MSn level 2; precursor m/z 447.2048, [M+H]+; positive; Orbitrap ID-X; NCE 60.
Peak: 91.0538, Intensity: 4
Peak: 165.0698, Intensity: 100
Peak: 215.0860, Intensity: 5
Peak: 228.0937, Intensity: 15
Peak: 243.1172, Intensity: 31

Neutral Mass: 446.1970
Candidate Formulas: C28H25F3N2 (+1.2 ppm), C21H33F2N2O2PS (+1.5 ppm), C22H28ClFN6O (-4.9 ppm); 86 CHNOPSFCl formulas within 5 ppm
Formula: C28H25F3N2
Smiles: Cc1nc(CC2(C(F)(F)F)CC2)cn1C(c1ccccc1)(c1ccccc1)c1ccccc1
